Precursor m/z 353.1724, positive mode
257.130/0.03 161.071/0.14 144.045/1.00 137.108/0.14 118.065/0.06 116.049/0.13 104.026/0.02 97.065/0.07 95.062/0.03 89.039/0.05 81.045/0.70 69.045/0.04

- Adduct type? [M+H]+
- Molecular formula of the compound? C18H20N6O2
- Label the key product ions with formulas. 161.071 C9H9N2O+, 144.045 C9H6NO+, 137.108 C8H13N2+, 116.049 C8H6N+, 81.045 C4H5N2+
- Top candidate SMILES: c1cc(C(=O)NC2CC(Cn3ccnc3)CC2O)ccc1-n1ccnn1
- MS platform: Bruker timsTOF Pro 2
- Energy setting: 40 eV
- Collision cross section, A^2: 194.2
